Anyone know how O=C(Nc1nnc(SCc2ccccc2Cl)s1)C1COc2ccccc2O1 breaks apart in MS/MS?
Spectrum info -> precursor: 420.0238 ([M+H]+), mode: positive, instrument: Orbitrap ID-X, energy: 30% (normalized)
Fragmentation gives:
Mz=71.085 | rel_int=6 / Mz=125.015 | rel_int=100 / Mz=135.044 | rel_int=5 / Mz=149.023 | rel_int=5 / Mz=248.011 | rel_int=9 / Mz=257.992 | rel_int=8 /
Mz=420.023 | rel_int=8
